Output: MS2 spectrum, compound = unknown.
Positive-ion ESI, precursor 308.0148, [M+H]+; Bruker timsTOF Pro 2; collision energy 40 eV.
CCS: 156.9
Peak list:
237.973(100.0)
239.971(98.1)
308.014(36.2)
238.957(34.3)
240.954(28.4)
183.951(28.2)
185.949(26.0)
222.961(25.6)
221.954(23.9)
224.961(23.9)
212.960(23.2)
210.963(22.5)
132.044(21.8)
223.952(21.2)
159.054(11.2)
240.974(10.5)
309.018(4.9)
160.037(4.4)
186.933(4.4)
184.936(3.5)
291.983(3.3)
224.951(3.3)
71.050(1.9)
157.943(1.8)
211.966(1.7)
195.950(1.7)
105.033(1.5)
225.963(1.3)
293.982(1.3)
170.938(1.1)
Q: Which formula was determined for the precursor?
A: C11H11BrN5O+
Q: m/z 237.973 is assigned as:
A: C7H5BrN5+
Q: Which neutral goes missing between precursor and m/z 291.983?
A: CH4
Q: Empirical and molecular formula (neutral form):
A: C11H10BrN5O
Q: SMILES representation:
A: CC(C)c1nc(-c2cc(Br)cn3ncnc23)no1
